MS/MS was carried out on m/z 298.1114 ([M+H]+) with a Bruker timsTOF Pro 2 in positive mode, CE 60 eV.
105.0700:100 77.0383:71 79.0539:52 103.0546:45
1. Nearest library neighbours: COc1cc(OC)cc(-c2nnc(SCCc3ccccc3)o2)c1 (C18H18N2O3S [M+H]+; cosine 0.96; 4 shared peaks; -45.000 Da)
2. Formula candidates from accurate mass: C14H17ClFN3O (-1.0 ppm), C14H19NO4S (+2.2 ppm), C7H14ClF2N9 (+4.2 ppm), C8H20N5O3PS (+5.6 ppm); 30 CHNOPSFCl formulas within 10 ppm
3. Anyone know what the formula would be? C14H19NO4S
4. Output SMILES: O=C(O)C1CCCN(S(=O)(=O)CCc2ccccc2)C1
